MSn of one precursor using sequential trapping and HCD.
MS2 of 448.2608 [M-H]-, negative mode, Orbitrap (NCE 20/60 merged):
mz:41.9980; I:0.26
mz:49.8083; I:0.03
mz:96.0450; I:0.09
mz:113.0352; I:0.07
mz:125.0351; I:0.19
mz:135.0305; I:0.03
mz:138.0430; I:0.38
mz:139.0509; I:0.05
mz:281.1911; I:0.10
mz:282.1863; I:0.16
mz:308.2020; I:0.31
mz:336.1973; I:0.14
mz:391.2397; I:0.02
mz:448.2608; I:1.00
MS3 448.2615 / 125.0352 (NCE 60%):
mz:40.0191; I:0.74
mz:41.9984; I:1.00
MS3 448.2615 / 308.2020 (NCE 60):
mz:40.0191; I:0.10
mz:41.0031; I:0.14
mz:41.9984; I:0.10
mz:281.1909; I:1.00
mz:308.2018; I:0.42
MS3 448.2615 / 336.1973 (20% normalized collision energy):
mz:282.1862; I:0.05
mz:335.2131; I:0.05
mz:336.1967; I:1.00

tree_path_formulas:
C27H34N3O3-, minus C22H29NO gives C5H5N2O2-
C27H34N3O3-, minus C6H8N2O2 gives C21H26NO-
Q: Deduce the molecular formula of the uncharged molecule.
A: C27H35N3O3
Q: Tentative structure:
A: O=C1N(C)C(=O)NC12CCN(C(=O)C13CC4CC(C1)CC(c1ccc(C)c(C)c1)(C4)C3)CC2
